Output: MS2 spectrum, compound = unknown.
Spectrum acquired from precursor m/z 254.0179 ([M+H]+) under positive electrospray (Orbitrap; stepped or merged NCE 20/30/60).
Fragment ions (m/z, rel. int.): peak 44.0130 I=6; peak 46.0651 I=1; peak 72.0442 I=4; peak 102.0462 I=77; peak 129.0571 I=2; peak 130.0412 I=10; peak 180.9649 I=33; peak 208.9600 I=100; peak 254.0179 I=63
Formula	C11H12BrNO
Smiles	CCNC(=O)C=Cc1cccc(Br)c1
Name	Cinromide
